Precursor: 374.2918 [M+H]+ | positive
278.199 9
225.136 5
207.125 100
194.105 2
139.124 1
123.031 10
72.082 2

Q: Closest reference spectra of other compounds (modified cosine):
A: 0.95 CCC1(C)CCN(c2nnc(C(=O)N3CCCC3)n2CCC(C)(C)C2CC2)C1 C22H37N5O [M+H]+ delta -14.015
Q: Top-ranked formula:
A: C21H35N5O
Q: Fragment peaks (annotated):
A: 278.199 C14H24N5O+, 207.125 C10H15N4O+
Q: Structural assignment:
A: CCC1(C)CCN(c2nnc(C(=O)N3CCCC3)n2CC2CCC(C)C2)C1
Q: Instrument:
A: Bruker timsTOF Pro 2
Q: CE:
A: 60 eV
Q: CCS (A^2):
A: 196.9
